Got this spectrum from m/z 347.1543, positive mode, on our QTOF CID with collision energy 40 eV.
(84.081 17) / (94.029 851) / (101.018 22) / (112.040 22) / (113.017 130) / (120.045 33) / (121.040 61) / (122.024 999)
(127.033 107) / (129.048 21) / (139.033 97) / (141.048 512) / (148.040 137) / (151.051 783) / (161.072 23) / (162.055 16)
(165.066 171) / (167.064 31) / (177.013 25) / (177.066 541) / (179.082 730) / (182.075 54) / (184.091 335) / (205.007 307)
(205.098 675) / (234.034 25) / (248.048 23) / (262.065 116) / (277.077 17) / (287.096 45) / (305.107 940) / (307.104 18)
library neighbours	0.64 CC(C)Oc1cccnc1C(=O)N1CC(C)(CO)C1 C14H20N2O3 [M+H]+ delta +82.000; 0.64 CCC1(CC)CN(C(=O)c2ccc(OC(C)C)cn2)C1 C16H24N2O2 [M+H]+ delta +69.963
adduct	[M+H]+
neutral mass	346.1463
formula	C17H22N4O2S
rdbe	9
groups	amide, pyridine, thiazole
smiles	CC(C)Oc1cccc(C(=O)N2CCCN(c3nccs3)CC2)n1
